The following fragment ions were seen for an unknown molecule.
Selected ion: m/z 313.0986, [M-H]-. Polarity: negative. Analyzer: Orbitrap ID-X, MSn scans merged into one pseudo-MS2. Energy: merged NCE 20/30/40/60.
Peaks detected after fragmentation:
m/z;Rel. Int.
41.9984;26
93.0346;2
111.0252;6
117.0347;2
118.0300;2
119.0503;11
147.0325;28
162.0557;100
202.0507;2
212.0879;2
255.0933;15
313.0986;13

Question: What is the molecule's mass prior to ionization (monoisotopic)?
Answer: 314.1067
Question: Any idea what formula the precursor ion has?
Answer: C17H14FN2O3-
Question: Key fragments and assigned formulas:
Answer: 162.0557 C9H8NO2-; 147.0325 C8H5NO2-; 41.9984 CNO-
Question: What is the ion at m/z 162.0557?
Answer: C9H8NO2-
Question: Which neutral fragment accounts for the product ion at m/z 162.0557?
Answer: C8H6FNO
Question: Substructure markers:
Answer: 41.9984 = cyanate
Question: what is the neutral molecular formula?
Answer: C17H15FN2O3
Question: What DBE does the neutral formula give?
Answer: 11
Question: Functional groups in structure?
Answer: amide; lactam; benzene ring; aryl fluoride
Question: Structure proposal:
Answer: O=C(COc1cccc2c1CCNC2=O)Nc1ccc(F)cc1
